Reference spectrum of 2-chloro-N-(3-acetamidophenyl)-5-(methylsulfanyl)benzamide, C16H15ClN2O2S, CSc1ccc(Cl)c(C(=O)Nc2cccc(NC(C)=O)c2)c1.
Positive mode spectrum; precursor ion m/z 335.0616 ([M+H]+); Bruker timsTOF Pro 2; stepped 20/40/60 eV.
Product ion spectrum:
**major** 121.0115, 156.9881, 184.9832, 293.0524, 317.0524, 335.0623
**moderate** 110.0610, 122.0190
**minor** 92.0502, 113.0162, 141.9645, 177.0668
CCS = 187.3
